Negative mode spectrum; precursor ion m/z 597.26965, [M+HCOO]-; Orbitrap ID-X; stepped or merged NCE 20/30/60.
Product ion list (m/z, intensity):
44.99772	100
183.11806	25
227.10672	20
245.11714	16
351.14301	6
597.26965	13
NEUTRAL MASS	552.2723
PRECURSOR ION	C33H41O10-
FRAGMENTS	245.11714 C15H17O3-, 227.10672 C15H15O2-, 44.99772 CHO2-
FORMULA	C32H40O8
RDBE	13
CLASS	Lipids and lipid-like molecules / Prenol lipids
NP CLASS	Terpenoids; Sesquiterpenoids; Cycloeudesmane sesquiterpenoids
GROUPS	ester; lactone; alcohol
NAME	Handelin
SMILES	C1(OC(C)=O)CC(C)(O)C2CC=C(C)C2C2OC(=O)C3(CC45C=CC3(C)C4C3OC(=O)C(=C)C3CCC5(C)O)C12
MAIN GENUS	Chrysanthemum
